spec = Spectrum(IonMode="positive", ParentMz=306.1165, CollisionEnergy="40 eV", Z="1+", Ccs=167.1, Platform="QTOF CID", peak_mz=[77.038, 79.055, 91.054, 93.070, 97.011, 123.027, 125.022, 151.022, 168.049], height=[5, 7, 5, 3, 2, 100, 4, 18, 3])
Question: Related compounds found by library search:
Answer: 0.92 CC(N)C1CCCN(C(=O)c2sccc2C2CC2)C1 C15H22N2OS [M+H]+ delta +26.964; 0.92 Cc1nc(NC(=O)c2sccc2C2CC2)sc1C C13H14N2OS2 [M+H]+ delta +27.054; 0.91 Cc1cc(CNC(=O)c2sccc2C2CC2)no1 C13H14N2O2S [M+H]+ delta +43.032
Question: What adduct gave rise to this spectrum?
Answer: [M+H-NH3]+
Question: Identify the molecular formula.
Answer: C16H22N2O3S
Question: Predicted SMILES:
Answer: O=C(NC(CC(N)=O)C1CCOCC1)c1sccc1C1CC1
Question: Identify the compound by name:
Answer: 3-[(3-cyclopropylthiophen-2-yl)formamido]-3-(oxan-4-yl)propanamide
